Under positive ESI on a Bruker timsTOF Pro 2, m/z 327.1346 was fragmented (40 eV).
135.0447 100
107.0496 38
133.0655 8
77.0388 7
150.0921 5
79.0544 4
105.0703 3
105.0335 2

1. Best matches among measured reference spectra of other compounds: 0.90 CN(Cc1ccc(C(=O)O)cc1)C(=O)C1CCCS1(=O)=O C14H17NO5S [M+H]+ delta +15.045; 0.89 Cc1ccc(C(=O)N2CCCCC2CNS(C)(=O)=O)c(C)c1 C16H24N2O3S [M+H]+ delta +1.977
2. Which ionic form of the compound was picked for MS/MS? [M+H]+
3. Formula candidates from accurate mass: C18H18N2O4 (+2.0 ppm), C14H25F2O2PS (-2.4 ppm), C16H23O5P (-3.0 ppm), C9H23N6O3PS (-5.1 ppm), C12H23ClN2O6 (+8.8 ppm); 55 CHNOPSFCl formulas within 10 ppm
4. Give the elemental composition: C18H18N2O4
5. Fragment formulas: 135.0447 C8H7O2+; 133.0655 C9H9O+; 107.0496 C7H7O+
6. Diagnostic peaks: 135.0447 = methylenedioxybenzyl or methoxybenzoyl, 107.0496 = hydroxybenzyl, 77.0388 = phenyl
7. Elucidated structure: O=C(NCc1ccc2c(c1)OCO2)NCC1Cc2ccccc2O1
